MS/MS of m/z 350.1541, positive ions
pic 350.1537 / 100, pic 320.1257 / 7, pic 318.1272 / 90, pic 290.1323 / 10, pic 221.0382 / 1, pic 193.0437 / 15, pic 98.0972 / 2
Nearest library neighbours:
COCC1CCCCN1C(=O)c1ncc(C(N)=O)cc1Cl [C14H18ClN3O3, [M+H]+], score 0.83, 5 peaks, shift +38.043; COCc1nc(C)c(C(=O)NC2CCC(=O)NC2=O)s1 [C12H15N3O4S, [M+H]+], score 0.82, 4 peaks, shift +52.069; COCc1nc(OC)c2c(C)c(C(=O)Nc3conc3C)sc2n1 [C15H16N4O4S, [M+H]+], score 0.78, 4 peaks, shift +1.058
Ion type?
[M+H]+
Monoisotopic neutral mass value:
349.1460
Q: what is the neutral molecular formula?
C17H23N3O3S
Determine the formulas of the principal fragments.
318.1272 C16H20N3O2S+; 290.1323 C15H20N3OS+; 193.0437 C9H9N2OS+
What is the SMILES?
COCc1nc(OC)c2c(C)c(C(=O)N3CCCCCC3)sc2n1
MS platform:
Bruker timsTOF Pro 2
Energy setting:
20 eV
CCS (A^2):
186.7
